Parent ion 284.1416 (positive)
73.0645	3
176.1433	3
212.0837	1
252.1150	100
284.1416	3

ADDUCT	[M+H]+
NEUTRAL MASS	283.1339
FORMULA	C15H22ClNO2
NEUTRAL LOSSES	CH4O (methanol) to 252.1150
SMILES	CCc1cccc(C)c1N(C(=O)CCl)C(C)COC
NAME	Metolachlor
INSTRUMENT	Orbitrap ID-X
COLLISION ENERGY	20% (normalized)
